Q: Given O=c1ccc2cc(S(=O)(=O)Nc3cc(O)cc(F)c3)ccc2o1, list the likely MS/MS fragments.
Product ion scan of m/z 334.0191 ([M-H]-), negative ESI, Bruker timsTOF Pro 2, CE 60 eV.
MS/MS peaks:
- above 30% of base peak: 106.030 [C6H4NO-], 125.028, 126.036 [C6H5FNO-], 145.029 [C9H5O2-]
- 5-30%: 89.999, 105.022 [C6H3NO-], 117.034 [C8H5O-], 133.029, 156.046, 184.040
- below 5%: 64.020, 65.999
Ion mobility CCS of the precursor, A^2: 171.5
